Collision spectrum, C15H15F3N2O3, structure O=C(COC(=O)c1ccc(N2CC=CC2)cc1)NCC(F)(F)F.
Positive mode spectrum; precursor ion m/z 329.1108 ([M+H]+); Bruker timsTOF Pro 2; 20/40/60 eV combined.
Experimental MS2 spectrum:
#m/z (Th)  Int.
329.111  1.000
172.076  0.645
103.018  0.348
75.023  0.172
144.081  0.167
287.063  0.149
148.040  0.119
Collision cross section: 183.4
